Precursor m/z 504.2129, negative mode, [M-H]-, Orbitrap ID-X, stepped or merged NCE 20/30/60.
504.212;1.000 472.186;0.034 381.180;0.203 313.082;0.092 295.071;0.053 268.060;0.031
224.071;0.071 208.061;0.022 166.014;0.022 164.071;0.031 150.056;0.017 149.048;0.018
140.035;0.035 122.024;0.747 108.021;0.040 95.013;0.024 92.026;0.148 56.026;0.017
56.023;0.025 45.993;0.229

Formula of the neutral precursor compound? C28H31N3O6
Assigned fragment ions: 472.186 C27H26N3O5-; 381.180 C22H25N2O4-; 313.082 C16H13N2O5-; 295.071 C16H11N2O4-; 268.060 C15H10NO4-; 224.071 C14H10NO2-; 122.024 C6H4NO2-; 45.993 NO2-
